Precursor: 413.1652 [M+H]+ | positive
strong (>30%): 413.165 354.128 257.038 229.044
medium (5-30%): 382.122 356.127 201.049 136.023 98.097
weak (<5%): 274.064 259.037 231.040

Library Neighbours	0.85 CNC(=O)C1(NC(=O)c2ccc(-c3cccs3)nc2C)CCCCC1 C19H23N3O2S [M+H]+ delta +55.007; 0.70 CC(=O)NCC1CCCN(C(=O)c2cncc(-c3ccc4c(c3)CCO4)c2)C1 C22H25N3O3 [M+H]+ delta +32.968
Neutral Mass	412.1569
Formula	C21H24N4O3S
Fragments	382.122 C20H20N3O3S+; 354.128 C19H20N3O2S+; 274.064 C13H12N3O2S+; 229.044 C12H9N2OS+; 201.049 C11H9N2S+; 98.097 C6H12N+
Rdbe	12
Smiles	CNC(=O)C1(NC(=O)c2sc3nc(-c4ccco4)nc(C)c3c2C)CCCCC1
Instrument	Bruker timsTOF Pro 2
Collision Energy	stepped 20/40/60 eV
Ccs	205.9
